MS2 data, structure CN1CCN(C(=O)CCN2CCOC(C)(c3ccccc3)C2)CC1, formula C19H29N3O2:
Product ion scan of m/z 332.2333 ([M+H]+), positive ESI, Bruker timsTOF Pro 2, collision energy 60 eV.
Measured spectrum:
91.055/100,105.071/17,115.055/55,117.070/74,118.065/5,119.074/4,119.086/16,128.063/14,130.066/15,131.073/13,131.086/5,132.081/10,143.086/4,144.082/32,146.096/6,158.098/5,160.113/28,174.092/7,175.100/5,190.124/28
CCS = 179.4
